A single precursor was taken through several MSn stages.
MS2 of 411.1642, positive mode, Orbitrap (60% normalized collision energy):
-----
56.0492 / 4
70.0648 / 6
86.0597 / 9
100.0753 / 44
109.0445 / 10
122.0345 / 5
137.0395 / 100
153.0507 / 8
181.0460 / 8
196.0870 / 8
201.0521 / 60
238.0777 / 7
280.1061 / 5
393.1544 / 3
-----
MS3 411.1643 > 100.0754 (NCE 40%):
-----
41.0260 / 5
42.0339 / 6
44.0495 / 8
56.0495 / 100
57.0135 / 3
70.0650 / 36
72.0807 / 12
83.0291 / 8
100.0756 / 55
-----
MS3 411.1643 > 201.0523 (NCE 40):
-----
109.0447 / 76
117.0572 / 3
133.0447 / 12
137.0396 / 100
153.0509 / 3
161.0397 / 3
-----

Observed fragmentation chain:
C19H22F3N4O3+ -(C14H12F3N3O2)-> C5H10NO+
C19H22F3N4O3+ -(C9H14N4O2)-> C10H8F3O+
Adduct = [M+H]+
Formula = C19H21F3N4O3
Smiles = O=C(Nc1ccn(CC(=O)N2CCOCC2)n1)c1ccccc1CCC(F)(F)F
